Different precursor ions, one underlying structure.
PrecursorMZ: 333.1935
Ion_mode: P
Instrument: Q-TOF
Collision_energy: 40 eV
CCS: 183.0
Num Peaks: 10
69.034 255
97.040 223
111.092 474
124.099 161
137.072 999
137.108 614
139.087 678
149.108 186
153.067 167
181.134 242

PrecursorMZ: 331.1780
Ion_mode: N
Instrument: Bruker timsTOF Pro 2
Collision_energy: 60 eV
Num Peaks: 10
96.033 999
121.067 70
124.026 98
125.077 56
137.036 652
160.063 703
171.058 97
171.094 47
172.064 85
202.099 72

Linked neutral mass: 332.1862 from 333.1935 as [M+H]+; 332.1853 from 331.1780 as [M-H]-
{"formula": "C17H24N4O3", "fragments": "from the [M+H]+ precursor, 139.087 C7H11N2O+; 137.108 C8H13N2+; 137.072 C7H9N2O+; 111.092 C6H11N2+; 69.034 C4H5O+", "smiles": "CCc1onc(C)c1NC(=O)C1CCOC1c1c(C)nn(C)c1C"}
